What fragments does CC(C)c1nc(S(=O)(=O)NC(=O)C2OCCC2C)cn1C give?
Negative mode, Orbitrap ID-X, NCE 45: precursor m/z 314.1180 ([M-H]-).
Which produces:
**HIGH (30-100%)** 41.9981 [CNO-]	187.0538 [C7H11N2O2S-]	202.0648 [C7H12N3O2S-]	314.1173 [C13H20N3O4S-]
**MID (5-30%)** 63.9619 [O2S-]	96.0324	107.0610 [C6H7N2-]	109.0400	123.0922 [C7H11N2-]	139.0871	185.9967 [C5H4N3O3S-]	258.0911 [C10H16N3O3S-]
